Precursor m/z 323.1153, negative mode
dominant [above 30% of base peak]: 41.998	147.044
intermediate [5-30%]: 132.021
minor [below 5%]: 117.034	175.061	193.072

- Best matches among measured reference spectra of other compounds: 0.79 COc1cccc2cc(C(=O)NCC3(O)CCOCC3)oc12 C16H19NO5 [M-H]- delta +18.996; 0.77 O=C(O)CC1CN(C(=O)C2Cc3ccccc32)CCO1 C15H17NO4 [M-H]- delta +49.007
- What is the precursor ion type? [M-H]-
- Assigned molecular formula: C17H16N4O3
- Assign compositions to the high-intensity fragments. 41.998 CNO-
- Precursor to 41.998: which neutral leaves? C16H15N3O2
- Double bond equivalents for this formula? 12
- Propose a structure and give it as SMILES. N(C(=O)c1cc2cccc(OC)c2o1)C1CN(c2cnccn2)C1
- Instrument: Orbitrap ID-X
- CE: NCE 30
